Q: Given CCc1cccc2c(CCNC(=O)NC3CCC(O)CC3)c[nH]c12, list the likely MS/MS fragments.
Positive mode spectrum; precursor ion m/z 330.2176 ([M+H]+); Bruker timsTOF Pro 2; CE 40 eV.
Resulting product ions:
Product m/z	RA (%)
172.113	100
143.074	17
144.081	16
157.089	2
